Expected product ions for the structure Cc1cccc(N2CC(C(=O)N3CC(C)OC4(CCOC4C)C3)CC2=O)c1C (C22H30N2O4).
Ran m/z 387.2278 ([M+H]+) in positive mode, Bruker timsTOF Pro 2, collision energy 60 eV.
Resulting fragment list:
- [134.098,100]
- [105.071,23]
- [79.055,5]
- [103.055,4]
- [77.039,4]
- [107.086,4]
- [91.055,3]
- [119.074,3]
CCS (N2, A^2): 200.6
